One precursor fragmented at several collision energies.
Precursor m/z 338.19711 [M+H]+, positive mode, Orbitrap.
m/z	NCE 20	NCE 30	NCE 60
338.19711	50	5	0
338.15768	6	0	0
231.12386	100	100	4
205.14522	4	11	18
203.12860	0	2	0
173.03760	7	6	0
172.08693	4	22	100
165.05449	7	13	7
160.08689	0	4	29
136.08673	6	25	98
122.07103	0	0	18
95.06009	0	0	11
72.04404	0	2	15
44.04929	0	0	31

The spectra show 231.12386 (C12H15N4O+) as the strongest signal at low energy, with 172.08693 (C10H10N3+) taking its place at high energy.
1. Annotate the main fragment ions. 231.12386 C12H15N4O+, 205.14522 C11H17N4+, 172.08693 C10H10N3+, 160.08689 C9H10N3+, 136.08673 C7H10N3+, 122.07103 C6H8N3+, 95.06009 C5H7N2+, 72.04404 C3H6NO+
2. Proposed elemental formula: C19H23N5O
3. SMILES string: Cc1ccnc(N2CC3CN(C(=O)Nc4ccccc4C)CC3C2)n1
